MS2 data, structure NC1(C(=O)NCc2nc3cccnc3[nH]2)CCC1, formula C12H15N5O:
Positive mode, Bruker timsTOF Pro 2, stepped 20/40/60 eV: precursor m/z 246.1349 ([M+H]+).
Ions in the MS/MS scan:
246.136 | 25 [C12H16N5O+] / 228.125 | 18 [C12H14N5+] / 211.099 | 89 [C12H11N4+] / 201.078 | 17 [C10H9N4O+] / 149.083 | 49 [C7H9N4+] / 132.057 | 100 [C7H6N3+] / 105.046 | 18 / 103.030 | 16 [C6H3N2+]
CCS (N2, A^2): 159.5
